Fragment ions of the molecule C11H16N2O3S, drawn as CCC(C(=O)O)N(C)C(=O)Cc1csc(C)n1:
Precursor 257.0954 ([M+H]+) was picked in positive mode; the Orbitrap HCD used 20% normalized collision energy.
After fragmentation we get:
72.081	100
112.022	24
118.086	33
130.032	8
140.017	7
158.027	9
211.090	75
239.085	19
257.096	12
